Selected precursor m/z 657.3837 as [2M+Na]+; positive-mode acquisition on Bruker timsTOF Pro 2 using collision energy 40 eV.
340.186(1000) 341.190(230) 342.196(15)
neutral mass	317.1964
formula	C15H23N7O
